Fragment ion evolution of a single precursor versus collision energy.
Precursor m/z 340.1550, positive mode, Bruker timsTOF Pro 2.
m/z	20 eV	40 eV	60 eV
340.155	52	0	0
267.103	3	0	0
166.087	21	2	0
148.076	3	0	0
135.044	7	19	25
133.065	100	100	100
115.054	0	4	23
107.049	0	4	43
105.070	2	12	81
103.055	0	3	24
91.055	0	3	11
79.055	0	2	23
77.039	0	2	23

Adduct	[M+H]+
Fragments	166.087 C9H12NO2+, 135.044 C8H7O2+, 133.065 C9H9O+, 115.054 C9H7+, 107.049 C7H7O+, 105.070 C8H9+, 103.055 C8H7+, 91.055 C7H7+
Formula	C20H21NO4
Smiles	CN(Cc1ccc(C(=O)O)cc1)C(=O)CC1OCCc2ccccc21
Name	4-{[2-(3,4-dihydro-1H-2-benzopyran-1-yl)-N-methylacetamido]methyl}benzoic acid
